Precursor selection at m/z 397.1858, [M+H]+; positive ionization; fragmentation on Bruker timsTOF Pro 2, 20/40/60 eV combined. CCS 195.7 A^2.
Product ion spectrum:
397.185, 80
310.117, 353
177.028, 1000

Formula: C19H23F3N4O2
Smiles: Cc1ccc(C(CNC(=O)c2cnn(CC(F)(F)F)c2)N2CCOCC2)cc1
